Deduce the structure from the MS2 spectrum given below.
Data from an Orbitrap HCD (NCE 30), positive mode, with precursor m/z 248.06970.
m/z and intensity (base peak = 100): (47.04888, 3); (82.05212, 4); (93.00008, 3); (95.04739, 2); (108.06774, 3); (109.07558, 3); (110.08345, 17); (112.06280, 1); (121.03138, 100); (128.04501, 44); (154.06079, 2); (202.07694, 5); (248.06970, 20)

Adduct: [M+H]+
Formula: C8H13N3O4S
Name: tinidazole
Smiles: CCS(=O)(=O)CCn1c([N+](=O)[O-])cnc1C
